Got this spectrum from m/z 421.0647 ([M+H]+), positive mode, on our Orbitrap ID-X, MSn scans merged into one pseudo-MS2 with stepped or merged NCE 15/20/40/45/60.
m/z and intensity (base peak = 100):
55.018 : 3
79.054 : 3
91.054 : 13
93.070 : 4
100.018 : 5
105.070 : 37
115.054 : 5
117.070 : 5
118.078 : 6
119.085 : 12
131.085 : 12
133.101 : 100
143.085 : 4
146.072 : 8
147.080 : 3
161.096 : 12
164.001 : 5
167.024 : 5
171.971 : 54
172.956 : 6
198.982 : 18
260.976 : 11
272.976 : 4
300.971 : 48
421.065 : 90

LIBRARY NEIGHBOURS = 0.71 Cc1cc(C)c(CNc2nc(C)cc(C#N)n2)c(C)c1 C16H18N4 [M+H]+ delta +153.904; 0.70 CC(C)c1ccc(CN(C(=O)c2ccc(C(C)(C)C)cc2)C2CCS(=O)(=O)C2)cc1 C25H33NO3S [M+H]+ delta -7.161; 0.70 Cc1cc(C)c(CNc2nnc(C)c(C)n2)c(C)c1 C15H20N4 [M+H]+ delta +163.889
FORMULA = C19H18Cl2N4OS
SMILES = Cc1cc(C)c(C(=O)CSc2nnc(-c3ccc(Cl)cc3Cl)n2N)c(C)c1
